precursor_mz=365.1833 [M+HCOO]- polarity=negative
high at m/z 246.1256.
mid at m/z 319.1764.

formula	C16H24N4O3
groups	amide; alcohol; pyridine; piperidine
smiles	CCNC(=O)c1ccc(N2CCCC(O)(CC(=O)NC)C2)nc1
instrument	Bruker timsTOF Pro 2
collision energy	20 eV
ccs	182.2
